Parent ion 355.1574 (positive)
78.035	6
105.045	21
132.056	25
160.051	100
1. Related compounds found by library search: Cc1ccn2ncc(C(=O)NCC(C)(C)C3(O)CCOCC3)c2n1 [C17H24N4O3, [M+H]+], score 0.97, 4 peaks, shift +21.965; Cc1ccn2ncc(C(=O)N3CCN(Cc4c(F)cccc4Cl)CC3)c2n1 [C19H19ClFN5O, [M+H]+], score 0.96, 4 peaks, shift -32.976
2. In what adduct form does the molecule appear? [M+H]+
3. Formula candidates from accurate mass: C12H19FN10S (+0.7 ppm), C19H19FN4O2 (+2.6 ppm), C15H25ClF2N2O3 (-5.8 ppm); 65 CHNOPSFCl formulas within 10 ppm
4. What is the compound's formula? C19H19FN4O2
5. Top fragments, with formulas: 160.051 C8H6N3O+, 132.056 C7H6N3+
6. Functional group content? amide; benzene ring; piperidine; pyrazole; pyrimidine; aryl fluoride
7. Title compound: 4-(4-fluorophenoxy)-1-{5-methylpyrazolo[1,5-a]pyrimidine-3-carbonyl}piperidine
8. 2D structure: Fc1ccc(OC2CCN(C(=O)c3cnn4ccc(C)nc34)CC2)cc1
9. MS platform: Bruker timsTOF Pro 2
10. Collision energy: 60 eV
11. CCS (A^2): 186.6
